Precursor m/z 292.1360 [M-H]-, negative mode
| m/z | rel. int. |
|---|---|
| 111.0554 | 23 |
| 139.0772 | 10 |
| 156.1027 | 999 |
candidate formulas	C16H20FNO3 (+1.9 ppm), C14H22F3NS (+2.6 ppm), C9H17F2N7O2 (+7.2 ppm); 18 CHNOPSFCl formulas within 10 ppm
formula	C16H20FNO3
groups	carboxylic acid, amide, benzene ring, aryl fluoride
smiles	O=C(Cc1ccc(F)cc1)NC1CCCCCC1C(=O)O
instrument	Bruker timsTOF Pro 2
collision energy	40 eV
ccs	178.1
